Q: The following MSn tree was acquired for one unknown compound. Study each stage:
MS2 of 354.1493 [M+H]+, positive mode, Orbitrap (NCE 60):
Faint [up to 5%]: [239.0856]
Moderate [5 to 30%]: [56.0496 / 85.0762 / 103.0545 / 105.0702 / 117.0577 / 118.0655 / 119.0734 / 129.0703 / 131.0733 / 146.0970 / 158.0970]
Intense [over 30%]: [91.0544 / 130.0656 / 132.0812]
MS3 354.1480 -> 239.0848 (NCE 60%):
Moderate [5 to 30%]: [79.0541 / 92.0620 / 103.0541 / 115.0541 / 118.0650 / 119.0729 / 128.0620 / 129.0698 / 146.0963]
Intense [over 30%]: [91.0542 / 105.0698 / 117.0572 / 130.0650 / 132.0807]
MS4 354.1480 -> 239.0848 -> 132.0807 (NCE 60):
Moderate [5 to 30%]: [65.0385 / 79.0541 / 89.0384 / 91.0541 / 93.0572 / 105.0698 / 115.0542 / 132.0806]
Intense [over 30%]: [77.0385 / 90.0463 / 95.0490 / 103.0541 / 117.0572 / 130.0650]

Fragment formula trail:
C16H24N3O4S+ -(C5H9NO2)-> C11H15N2O2S+ -(C2H5NO2S)-> C9H10N+
FORMULA	C16H23N3O4S
SMILES	O=C1NCCCN(S(=O)(=O)N2CCOCC2)C1Cc1ccccc1
